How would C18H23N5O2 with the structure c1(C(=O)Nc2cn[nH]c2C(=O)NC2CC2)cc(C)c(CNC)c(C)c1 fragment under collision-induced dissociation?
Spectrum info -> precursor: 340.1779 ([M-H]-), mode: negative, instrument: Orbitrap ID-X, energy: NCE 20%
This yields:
       mz abundance Annotation
-----------------------------
 340.1770       100 C18H22N5O2-
 297.1703         7
 257.1402        30 C14H17N4O-
 255.1243         7 C14H15N4O-
